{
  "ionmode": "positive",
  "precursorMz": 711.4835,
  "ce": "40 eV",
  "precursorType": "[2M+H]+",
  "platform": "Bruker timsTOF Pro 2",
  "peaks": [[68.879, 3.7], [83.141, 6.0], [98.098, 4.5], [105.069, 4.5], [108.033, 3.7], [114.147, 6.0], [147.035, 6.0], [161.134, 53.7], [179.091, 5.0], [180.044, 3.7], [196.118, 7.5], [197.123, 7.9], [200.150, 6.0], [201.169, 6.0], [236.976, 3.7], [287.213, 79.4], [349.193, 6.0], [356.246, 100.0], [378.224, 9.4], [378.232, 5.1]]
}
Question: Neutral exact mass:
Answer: 355.2372
Question: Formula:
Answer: C20H29N5O
Question: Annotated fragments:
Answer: 356.246 C20H30N5O+; 287.213 C18H27N2O+; 161.134 C12H17+
Question: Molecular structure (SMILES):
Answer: Cc1cccc(C(NC(=O)N2CCCC(n3cncn3)C2)C(C)(C)C)c1
